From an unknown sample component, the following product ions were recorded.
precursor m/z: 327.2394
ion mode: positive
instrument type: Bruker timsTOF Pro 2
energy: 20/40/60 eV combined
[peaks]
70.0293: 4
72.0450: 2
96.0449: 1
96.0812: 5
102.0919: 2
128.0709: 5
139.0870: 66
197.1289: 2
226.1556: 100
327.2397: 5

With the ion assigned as [M+H]+, the free molecule has mass 327.2394 - 1.0073 = 326.2321.
12 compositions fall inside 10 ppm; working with C16H30N4O3 (+1.0 ppm; RDBE 4).
Key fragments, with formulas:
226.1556 C11H20N3O2+, loss of C5H11NO
139.0870 C7H11N2O+, loss of C9H20N2O2
128.0709 C6H10NO2+, loss of C10H21N3O
96.0812 C6H10N+, loss of C10H21N3O3
70.0293 C3H4NO+, loss of C13H27N3O2
Structural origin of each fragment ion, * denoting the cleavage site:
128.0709 *C(=O)N1CCOCC1C
96.0812 *CN1CCC(*)CC1
What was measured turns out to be CCCNC(=O)CN1CCC(NC(=O)N2CCOCC2C)CC1, i.e. C16H30N4O3.
